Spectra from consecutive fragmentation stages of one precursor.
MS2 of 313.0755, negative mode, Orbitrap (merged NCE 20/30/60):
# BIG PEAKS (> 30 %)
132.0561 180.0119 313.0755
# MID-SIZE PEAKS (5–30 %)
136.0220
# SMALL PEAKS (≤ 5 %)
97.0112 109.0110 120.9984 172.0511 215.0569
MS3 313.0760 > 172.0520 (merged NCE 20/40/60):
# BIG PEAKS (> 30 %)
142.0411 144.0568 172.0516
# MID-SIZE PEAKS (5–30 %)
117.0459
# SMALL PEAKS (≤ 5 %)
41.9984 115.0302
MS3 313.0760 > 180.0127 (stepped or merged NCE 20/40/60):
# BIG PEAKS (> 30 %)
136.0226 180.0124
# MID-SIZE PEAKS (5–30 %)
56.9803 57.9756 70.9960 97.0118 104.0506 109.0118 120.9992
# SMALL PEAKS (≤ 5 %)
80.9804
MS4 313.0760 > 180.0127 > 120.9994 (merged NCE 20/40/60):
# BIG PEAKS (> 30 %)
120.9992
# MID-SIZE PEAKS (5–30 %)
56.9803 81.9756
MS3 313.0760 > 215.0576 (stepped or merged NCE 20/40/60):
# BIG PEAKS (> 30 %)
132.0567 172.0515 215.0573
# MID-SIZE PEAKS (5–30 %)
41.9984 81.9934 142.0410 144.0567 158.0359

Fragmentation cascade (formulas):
C15H13N4O2S- -(C6H7NOS)-> C9H6N3O-
C15H13N4O2S- -(C7H7N3)-> C8H6NO2S- -(C2H3O2)-> C6H3NS-
C15H13N4O2S- -(C5H6S)-> C10H7N4O2-
Q: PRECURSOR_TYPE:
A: [M-H]-
Q: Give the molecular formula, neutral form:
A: C15H14N4O2S
Q: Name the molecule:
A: N-(1H-1,3-BENZODIAZOL-2-YL)-2-[(3-METHYLTHIOPHEN-2-YL)FORMAMIDO]ACETAMIDE
Q: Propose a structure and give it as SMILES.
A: Cc1ccsc1C(=O)NCC(=O)Nc1nc2ccccc2[nH]1
